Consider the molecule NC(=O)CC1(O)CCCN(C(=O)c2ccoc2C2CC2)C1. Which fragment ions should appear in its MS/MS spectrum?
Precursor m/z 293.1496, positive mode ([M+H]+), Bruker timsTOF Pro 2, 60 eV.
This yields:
- 135.0451 (Intensität 2) = C8H7O2+
- 107.0495 (Intensität 28) = C7H7O+
- 96.0808 (Intensität 7) = C6H10N+
- 79.0544 (Intensität 44) = C6H7+
- 77.0387 (Intensität 100) = C6H5+
